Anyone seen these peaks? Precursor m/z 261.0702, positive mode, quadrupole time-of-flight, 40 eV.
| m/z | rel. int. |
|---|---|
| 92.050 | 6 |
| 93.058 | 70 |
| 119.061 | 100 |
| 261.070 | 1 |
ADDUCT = [M+H]+
NEUTRAL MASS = 260.0619
FORMULA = C13H12N2O2S
FRAGMENTS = 119.061 C7H7N2+; 93.058 C6H7N+; 92.050 C6H6N+
SMILES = O=S(=O)(c1ccccc1)N1CCc2cnccc21
